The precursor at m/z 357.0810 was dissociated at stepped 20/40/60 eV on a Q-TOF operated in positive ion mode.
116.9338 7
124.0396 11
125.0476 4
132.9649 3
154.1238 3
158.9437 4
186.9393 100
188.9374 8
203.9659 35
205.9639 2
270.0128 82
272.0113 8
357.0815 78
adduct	[M+H]+
formula	C15H21BrN2O3
fragments	270.0128 C11H13BrNO2+, 203.9659 C6H7BrNO2+, 186.9393 C6H4BrO2+, 158.9437 C5H4BrO+, 132.9649 C4H6Br+, 125.0476 C6H7NO2+, 124.0396 C6H6NO2+, 116.9338 C3H2Br+
rdbe	6
smiles	Cc1oc(Br)cc1C(=O)NC1CCCC1N1CCC(O)C1
